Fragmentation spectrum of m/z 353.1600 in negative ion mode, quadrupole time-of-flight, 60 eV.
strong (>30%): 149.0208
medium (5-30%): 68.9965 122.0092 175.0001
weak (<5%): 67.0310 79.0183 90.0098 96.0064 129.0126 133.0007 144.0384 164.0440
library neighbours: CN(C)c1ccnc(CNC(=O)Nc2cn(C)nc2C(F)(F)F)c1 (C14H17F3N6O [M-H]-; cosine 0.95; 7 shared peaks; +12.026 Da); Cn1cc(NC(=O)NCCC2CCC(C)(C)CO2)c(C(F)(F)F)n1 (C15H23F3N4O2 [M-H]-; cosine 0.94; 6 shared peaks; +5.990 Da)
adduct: [M-H]-
candidate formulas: C17H21F3N4O (+1.5 ppm), C13H23N8O2P (-2.5 ppm), C13H26N2O9 (+9.7 ppm); 54 CHNOPSFCl formulas within 10 ppm
formula: C17H21F3N4O
smiles: CC(C)Cc1ccccc1CNC(=O)Nc1cn(C)nc1C(F)(F)F
